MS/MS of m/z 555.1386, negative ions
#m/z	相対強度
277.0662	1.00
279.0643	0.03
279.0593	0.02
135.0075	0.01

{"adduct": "[2M-H]-", "formula": "C13H14N2O3S", "precursor_ion": "C26H27N4O6S2-", "groups": "amide, phenol, benzene ring, thiazole", "smiles": "C(=O)(NCc1sc(C)nc1C)c1c(O)cccc1O", "instrument": "Bruker timsTOF Pro 2", "collision_energy": "20 eV", "ccs": "222.3"}
